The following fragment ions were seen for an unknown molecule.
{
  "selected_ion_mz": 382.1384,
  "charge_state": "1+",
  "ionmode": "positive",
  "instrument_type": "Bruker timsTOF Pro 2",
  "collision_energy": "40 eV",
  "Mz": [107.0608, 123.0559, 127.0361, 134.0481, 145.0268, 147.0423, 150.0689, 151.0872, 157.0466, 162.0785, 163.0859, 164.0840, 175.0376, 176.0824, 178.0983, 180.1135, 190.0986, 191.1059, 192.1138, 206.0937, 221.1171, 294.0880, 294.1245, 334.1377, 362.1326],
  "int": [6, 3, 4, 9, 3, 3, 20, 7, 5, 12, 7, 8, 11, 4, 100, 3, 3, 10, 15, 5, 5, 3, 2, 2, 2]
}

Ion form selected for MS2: [M+H]+. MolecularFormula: C18H18F3N3O3. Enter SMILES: CCn1cnc2c(c1=O)CCN(C(=O)COc1cccc(C(F)(F)F)c1)C2.
